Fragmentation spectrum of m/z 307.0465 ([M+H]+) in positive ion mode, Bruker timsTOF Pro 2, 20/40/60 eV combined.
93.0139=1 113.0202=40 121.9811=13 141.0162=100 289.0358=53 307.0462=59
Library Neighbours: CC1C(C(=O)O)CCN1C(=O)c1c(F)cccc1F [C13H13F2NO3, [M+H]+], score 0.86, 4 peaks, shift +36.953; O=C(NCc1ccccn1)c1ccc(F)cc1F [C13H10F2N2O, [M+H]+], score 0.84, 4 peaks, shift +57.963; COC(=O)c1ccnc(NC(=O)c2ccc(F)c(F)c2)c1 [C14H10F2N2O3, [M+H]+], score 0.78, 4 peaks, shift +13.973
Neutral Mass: 306.0387
Formula: C13H8F2N4OS
Smiles: N#Cc1c(NC(=O)c2cccc(F)c2F)nc2n1CCS2
